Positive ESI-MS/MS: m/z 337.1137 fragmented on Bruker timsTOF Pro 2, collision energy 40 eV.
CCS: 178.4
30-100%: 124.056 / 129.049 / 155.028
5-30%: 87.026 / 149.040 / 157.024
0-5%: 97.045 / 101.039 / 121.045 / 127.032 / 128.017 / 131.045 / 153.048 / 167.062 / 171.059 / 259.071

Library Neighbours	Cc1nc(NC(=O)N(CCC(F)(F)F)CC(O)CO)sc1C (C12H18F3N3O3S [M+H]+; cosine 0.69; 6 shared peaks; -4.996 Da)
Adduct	[M+H]+
Neutral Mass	336.1056
Formula	C15H17FN4O2S
Precursor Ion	C15H18FN4O2S+
Fragments	149.040 C9H6FO+, 129.049 C5H9N2S+, 124.056 C7H7FN+
Smiles	c1(F)ccccc1C(CC(=O)Nc1nc(C)c(C)s1)NC(N)=O
